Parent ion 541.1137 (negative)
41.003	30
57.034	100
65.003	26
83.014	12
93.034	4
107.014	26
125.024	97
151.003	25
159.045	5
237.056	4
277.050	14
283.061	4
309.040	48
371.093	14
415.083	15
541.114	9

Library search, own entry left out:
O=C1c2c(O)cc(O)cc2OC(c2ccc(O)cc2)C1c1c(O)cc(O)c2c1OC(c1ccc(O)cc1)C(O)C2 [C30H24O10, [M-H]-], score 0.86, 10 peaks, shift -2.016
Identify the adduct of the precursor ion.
[M-H]-
What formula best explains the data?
C30H22O10
Annotated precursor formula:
C30H21O10-
So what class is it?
Biflavonoids and polyflavonoids
Identify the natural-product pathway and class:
Shikimates and Phenylpropanoids; Flavonoids
Proposed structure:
O=C1c2c(O)cc(O)cc2OC(c2ccc(O)cc2)C1C1C(=O)c2c(O)cc(O)cc2OC1c1ccc(O)cc1
Best-documented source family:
Thymelaeaceae
Instrument:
Orbitrap ID-X, MSn scans merged into one pseudo-MS2
Energy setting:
NCE 20/30/40/60 merged
